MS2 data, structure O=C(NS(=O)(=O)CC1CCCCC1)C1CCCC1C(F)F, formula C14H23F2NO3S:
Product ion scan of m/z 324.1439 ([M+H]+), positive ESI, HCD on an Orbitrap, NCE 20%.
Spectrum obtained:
Mid-size peaks [5–30 %]: [81.0696, 99.0602, 146.0774, 147.0615]
Big peaks [> 30 %]: [55.0540, 97.1009, 164.0883, 324.1422]
